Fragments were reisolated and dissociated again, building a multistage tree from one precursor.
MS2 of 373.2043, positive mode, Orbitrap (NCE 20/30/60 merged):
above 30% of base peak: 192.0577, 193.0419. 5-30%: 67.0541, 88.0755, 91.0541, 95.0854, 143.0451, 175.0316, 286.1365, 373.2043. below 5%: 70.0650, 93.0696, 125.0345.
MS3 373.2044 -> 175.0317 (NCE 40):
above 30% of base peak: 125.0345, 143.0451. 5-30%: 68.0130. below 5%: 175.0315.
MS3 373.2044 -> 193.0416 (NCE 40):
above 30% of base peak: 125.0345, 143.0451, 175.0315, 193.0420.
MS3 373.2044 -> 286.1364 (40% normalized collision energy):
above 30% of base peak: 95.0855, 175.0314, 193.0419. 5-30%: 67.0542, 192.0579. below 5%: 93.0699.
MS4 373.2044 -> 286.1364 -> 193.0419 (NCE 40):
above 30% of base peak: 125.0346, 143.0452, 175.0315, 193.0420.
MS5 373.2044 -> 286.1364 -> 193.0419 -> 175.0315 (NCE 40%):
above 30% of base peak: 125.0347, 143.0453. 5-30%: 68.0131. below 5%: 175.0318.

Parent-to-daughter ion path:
C17H27F2N4O3+ -(C11H22N2O)-> C6H5F2N2O2+
C17H27F2N4O3+ -(C4H9NO)-> C13H18F2N3O2+
Which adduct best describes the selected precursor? [M+H]+. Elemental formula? C17H26F2N4O3. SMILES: Cn1nc(C(=O)NCC2(N3CCOCC3)CCCCC2)cc1OC(F)F.
